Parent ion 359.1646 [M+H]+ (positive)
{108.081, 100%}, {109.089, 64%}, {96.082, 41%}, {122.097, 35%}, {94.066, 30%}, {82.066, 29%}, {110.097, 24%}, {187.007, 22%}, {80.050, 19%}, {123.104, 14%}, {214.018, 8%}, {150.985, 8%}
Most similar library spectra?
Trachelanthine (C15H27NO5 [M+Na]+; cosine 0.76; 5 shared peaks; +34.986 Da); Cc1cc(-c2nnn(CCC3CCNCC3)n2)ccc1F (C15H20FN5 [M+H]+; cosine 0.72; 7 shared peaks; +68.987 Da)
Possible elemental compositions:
C16H26N2O5S (+3.0 ppm), C15H28ClFO6 (+4.1 ppm), C22H19FN4 (-5.7 ppm), C22H21F3O (+8.0 ppm); 72 CHNOPSFCl formulas within 10 ppm
Empirical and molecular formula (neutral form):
C16H26N2O5S
Write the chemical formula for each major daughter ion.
109.089 C7H11N+, 108.081 C7H10N+, 96.082 C6H10N+
What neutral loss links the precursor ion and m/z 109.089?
C9H16NO5S
Sum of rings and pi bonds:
5
Which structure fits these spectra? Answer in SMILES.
CNCCC1CCN(S(=O)(=O)c2c(C)oc(C)c2C(=O)OC)CC1
Instrument:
Bruker timsTOF Pro 2
Energy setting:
60 eV
CCS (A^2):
176.7
